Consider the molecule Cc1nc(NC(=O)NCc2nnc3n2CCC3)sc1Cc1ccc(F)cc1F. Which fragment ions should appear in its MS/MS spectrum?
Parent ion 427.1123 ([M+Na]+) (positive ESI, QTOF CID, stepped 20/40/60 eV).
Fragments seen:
161.0787 43
187.0593 100 C7H8N4NaO+
188.0544 4 C6H7N5NaO+
195.0837 3
427.1156 28 C18H18F2N6NaOS+
Ion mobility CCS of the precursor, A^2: 209.5
